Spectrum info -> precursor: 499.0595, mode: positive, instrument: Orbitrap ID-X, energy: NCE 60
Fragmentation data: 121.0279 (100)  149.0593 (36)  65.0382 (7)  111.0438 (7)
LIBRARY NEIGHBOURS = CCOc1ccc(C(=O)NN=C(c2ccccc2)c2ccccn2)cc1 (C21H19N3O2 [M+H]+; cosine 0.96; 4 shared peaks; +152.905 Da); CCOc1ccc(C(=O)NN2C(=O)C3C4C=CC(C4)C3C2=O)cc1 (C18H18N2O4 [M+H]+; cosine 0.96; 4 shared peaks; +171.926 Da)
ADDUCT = [M+H]+
NEUTRAL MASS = 498.0539
FORMULA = C21H23IO6
FRAGMENTS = 149.0593 C9H9O2+, 121.0279 C7H5O2+, 111.0438 C6H7O2+, 65.0382 C5H5+
SMILES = CCOc1ccc(C(=O)Oc2c(I)c(OCC)cc(OCC)c2C(C)=O)cc1
